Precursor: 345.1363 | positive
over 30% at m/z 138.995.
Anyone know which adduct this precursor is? [M+H]+. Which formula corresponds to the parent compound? C19H21ClN2O2. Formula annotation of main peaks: 138.995 C7H4ClO+. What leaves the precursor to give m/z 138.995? C12H18N2O. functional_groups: amide; benzene ring; pyridine; piperidine; aryl chloride. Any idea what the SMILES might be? Cc1cc(OCC2CCCN(C(=O)c3ccc(Cl)cc3)C2)ccn1. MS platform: Orbitrap ID-X. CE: 60% (normalized).
